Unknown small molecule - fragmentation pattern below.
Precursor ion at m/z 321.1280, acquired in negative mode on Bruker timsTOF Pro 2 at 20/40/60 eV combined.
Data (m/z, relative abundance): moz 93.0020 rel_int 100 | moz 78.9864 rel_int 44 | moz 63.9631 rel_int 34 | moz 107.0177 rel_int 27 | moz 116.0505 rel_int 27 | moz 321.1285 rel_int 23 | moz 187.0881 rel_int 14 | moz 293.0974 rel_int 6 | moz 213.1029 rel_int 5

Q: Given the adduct [M-H]-, what is the neutral mass? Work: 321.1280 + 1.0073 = 322.1353 Da.
Formula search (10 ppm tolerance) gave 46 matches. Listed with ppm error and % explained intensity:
C16H22N2O3S +0.5 ppm, 100%
C10H23N6O2PS +3.7 ppm, 100%
C14H27O4PS -4.6 ppm, 88%
C9H19FN8O2S +5.3 ppm, 100%
Equal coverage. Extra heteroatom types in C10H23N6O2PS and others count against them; C16H22N2O3S stands (+0.5 ppm, RDBE 7).
Main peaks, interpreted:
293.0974 C14H17N2O3S-, loss of ethylene (C2H4)
187.0881 C11H11N2O-, loss of C5H10O2S
116.0505 C8H6N-, loss of C8H15NO3S
107.0177 C3H7O2S-, loss of C13H14N2O
93.0020 C2H5O2S-, loss of C14H16N2O
78.9864 CH3O2S-, loss of C15H18N2O
63.9631 O2S-, loss of C16H21N2O
Cleavage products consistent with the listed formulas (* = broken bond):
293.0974 *S(=O)(=O)CC(C)NC(=O)CCn1ccc2ccccc21
187.0881 *NC(=O)CCn1ccc2ccccc21
116.0505 *n1ccc2ccccc21
107.0177 *CS(=O)(=O)CC
Match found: C16H22N2O3S / CCS(=O)(=O)CC(C)NC(=O)CCn1ccc2ccccc21
